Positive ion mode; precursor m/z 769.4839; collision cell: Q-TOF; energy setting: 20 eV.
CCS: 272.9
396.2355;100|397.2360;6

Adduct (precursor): [2M+Na]+
Q: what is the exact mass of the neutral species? 373.2478
Anyone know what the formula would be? C20H31N5O2
